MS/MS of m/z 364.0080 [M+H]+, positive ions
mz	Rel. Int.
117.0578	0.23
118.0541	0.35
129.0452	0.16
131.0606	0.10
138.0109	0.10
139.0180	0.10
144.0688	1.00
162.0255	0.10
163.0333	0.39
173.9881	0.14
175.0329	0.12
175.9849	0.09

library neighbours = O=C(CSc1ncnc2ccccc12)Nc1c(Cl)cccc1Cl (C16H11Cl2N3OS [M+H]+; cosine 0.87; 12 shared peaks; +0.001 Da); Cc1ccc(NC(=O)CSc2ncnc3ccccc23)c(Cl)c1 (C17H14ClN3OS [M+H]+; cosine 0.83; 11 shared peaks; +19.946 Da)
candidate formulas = C16H11Cl2N3OS (+2.0 ppm), C15H11ClN3O2PS (+2.5 ppm), C18H9Cl2F2NO (-6.1 ppm), C10H16Cl2NO7P (-9.4 ppm); 136 CHNOPSFCl formulas within 10 ppm
formula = C16H11Cl2N3OS
precursor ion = C16H12Cl2N3OS+
fragments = 175.0329 C9H7N2S+; 163.0333 C8H7N2S+; 138.0109 C7H5ClN+; 131.0606 C8H7N2+; 129.0452 C8H5N2+
smiles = O=C(CSc1ncnc2ccccc12)Nc1ccc(Cl)cc1Cl
name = N-(2,4-dichlorophenyl)-2-(quinazolin-4-ylsulfanyl)acetamide
instrument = Bruker timsTOF Pro 2
collision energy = 60 eV
ccs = 185.4
